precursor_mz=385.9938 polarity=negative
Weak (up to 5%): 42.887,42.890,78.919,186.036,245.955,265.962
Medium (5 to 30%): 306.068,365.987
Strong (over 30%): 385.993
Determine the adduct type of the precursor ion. [M-H]-
Give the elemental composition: C17H11BrFN3O2
Note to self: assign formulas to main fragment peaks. 365.987 C17H9BrN3O2-, 306.068 C17H9FN3O2-, 245.955 C11H5BrNO-
Class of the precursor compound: Carbonyl compounds
Can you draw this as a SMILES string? O=C(Nc1cccnc1)c1cc(C(=O)c2c(F)cccc2Br)c[nH]1
Assigned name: ERK5-IN-2
Instrument: Orbitrap ID-X
Energy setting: NCE 20
